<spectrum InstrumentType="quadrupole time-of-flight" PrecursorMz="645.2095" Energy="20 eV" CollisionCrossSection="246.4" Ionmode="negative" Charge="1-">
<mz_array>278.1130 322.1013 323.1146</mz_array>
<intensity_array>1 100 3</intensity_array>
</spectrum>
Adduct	[2M-H]-
Neutral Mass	323.1081
Formula	C15H15F2N3O3
